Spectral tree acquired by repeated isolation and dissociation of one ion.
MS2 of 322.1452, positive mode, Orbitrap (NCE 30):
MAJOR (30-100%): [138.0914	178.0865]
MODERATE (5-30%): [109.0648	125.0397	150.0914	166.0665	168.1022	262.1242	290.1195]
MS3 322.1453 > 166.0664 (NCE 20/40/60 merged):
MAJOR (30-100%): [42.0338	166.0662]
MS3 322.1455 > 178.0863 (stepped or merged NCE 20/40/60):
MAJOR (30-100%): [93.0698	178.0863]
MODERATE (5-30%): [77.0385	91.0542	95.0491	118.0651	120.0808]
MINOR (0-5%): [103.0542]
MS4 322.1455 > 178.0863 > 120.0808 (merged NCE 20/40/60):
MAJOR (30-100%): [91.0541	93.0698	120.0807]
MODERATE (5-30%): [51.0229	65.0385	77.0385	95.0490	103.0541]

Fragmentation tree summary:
C17H21FNO4+ -(C8H12O3)-> C9H9FNO+
C17H21FNO4+ -(C7H9FO2)-> C10H12NO2+ -(C2H2O2)-> C8H10N+
In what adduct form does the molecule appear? [M+H]+
What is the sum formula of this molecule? C17H20FNO4
Assigned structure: COC(=O)C1CC12CCN(C(=O)COc1ccc(F)cc1)CC2
